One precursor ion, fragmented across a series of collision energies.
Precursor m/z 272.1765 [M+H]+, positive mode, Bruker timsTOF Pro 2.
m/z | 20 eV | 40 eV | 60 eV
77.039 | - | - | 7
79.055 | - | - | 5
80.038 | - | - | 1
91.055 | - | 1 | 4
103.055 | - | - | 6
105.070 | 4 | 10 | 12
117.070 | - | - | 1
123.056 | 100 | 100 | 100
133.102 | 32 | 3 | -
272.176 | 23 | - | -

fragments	133.102 C10H13+, 123.056 C6H7N2O+, 105.070 C8H9+
formula	C16H21N3O
smiles	n1(C)nc(C(=O)NCCc2ccc(CC)cc2)cc1C
